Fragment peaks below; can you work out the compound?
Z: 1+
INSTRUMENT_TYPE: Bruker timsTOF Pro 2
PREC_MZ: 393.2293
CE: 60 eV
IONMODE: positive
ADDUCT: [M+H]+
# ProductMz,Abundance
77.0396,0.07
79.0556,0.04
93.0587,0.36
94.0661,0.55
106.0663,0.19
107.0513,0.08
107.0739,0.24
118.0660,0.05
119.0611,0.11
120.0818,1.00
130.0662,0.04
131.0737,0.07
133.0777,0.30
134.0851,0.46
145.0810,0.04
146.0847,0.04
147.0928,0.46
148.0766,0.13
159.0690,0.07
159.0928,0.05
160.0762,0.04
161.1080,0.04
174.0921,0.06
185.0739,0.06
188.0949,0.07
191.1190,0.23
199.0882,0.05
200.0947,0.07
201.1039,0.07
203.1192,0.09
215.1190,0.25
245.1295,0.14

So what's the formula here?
C23H28N4O2
SMILES:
COc1cccc(-n2nc(C)c(C3COCCN3Cc3ccnc(C)c3)c2C)c1
